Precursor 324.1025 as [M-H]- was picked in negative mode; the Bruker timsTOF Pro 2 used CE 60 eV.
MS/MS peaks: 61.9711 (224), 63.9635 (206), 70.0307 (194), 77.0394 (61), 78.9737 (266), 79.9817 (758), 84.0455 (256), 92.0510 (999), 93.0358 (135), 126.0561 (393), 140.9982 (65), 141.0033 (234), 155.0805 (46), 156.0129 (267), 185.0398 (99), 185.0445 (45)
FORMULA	C14H19N3O4S
SMILES	CC1(C(=O)NCc2ccccc2S(N)(=O)=O)CCC(=O)NC1
